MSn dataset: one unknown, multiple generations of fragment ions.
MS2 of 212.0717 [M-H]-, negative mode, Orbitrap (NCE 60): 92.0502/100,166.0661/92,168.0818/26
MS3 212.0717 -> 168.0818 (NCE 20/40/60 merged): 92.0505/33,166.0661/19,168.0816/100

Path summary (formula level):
C13H10NO2- -(CO2)-> C12H10N-
Deduce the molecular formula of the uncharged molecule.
C13H11NO2
Name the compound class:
Benzene and substituted derivatives / Benzoic acids and derivatives
Annotation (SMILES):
c1cccc(Nc2ccccc2C(=O)O)c1
Assigned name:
N-phenylanthranilic acid
